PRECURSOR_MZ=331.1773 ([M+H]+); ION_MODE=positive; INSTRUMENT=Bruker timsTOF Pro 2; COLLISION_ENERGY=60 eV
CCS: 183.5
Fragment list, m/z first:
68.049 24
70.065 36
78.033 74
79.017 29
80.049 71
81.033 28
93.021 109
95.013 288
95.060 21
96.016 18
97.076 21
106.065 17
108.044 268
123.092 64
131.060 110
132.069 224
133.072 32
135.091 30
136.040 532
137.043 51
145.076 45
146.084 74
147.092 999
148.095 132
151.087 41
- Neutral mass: 330.1692
- Calculated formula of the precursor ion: C17H23N4O3+
- Fragment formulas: 147.092 C9H11N2+; 136.040 C7H6NO2+; 132.069 C8H8N2+; 108.044 C6H6NO+; 95.013 C5H3O2+
- What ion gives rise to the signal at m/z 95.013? C5H3O2+
- If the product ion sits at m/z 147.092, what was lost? C8H12N2O3
- Elemental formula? C17H22N4O3
- What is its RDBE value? 9
- Substructures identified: amide, methoxy, pyridine, pyrrolidine, imidazole
- SMILES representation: COc1ccc(C(=O)N2CC(OC)CC2c2nc(C)c(C)[nH]2)cn1
- Name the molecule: 5-[(2S,4R)-2-(4,5-dimethyl-1H-imidazol-2-yl)-4-methoxypyrrolidine-1-carbonyl]-2-methoxypyridine
